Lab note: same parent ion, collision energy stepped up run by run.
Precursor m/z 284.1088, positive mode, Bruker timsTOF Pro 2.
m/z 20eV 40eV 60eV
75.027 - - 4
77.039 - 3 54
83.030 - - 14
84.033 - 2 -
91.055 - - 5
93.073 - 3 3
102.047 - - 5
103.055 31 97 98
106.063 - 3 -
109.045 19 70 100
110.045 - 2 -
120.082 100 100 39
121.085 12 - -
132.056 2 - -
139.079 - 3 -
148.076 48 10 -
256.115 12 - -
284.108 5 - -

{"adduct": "[M+H-H2O]+", "fragments": "256.115 C16H15FNO+; 109.045 C7H6F+", "formula": "C17H16FNO3", "smiles": "O=C(Cc1ccccc1F)NCC(C(=O)O)c1ccccc1"}
